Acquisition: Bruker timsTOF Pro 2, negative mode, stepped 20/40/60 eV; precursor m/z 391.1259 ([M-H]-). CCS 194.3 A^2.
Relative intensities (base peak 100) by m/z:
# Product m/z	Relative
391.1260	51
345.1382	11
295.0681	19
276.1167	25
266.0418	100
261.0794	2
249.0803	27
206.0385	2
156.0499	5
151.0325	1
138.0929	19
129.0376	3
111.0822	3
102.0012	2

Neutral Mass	392.1325
Formula	C20H25ClN2O2S
Precursor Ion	C20H24ClN2O2S-
Fragments	345.1382 C19H22ClN2O2-; 295.0681 C14H16ClN2OS-; 266.0418 C13H13ClNOS-; 249.0803 C13H14ClN2O-; 138.0929 C8H12NO-
Smiles	O=C(NCC1(c2ccc(Cl)cc2)CC1)C1CSCN1C(=O)C1CCCC1
